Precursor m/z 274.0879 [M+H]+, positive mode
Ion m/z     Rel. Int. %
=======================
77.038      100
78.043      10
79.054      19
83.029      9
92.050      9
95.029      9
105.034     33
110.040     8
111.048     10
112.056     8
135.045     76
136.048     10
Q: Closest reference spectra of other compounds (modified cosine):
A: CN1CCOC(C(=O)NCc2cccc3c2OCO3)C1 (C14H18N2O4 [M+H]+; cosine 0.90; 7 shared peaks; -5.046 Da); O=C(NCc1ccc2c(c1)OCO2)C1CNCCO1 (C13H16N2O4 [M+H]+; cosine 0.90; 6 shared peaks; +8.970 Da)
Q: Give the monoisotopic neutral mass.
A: 273.0801
Q: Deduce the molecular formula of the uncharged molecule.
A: C15H12FNO3
Q: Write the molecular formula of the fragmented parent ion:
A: C15H13FNO3+
Q: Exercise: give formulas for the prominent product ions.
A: 135.045 C8H7O2+, 112.056 C6H7FN+, 111.048 C6H6FN+, 105.034 C7H5O+, 95.029 C6H4F+, 92.050 C6H6N+, 79.054 C6H7+, 77.038 C6H5+
Q: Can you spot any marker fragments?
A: 135.045 = methylenedioxybenzyl or methoxybenzoyl; 77.038 = phenyl
Q: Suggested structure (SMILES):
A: C(=O)(Cc1ccc2c(c1)OCO2)Nc1ccccc1F
Q: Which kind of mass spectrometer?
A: Bruker timsTOF Pro 2
Q: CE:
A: 60 eV
Q: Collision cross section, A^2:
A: 160.2
